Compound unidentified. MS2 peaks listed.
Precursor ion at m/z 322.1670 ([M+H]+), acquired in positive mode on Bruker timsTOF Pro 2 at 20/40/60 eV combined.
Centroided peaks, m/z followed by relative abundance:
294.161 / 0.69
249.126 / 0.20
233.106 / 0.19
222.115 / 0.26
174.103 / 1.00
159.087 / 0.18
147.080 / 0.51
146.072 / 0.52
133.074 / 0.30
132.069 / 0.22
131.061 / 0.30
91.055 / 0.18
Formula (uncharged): C18H19N5O. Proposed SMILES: Cc1ccc(-n2nnnc2N2CCOC(c3ccccc3)C2)cc1.
